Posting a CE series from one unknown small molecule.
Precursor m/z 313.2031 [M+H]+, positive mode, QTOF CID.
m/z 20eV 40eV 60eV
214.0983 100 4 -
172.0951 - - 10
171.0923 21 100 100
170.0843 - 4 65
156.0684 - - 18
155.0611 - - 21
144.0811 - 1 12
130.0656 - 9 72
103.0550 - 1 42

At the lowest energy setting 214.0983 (C12H12N3O+) is the base peak; at the highest, 171.0923 (C11H11N2+) is.
FRAGMENTS	214.0983 C12H12N3O+, 171.0923 C11H11N2+, 170.0843 C11H10N2+, 156.0684 C10H8N2+, 155.0611 C10H7N2+
FORMULA	C18H24N4O
NAME	3-(cyclobutylmethyl)-3-methyl-1-[(1-methyl-1H-imidazol-2-yl)(phenyl)methyl]urea
SMILES	CN(CC1CCC1)C(=O)NC(c1ccccc1)c1nccn1C
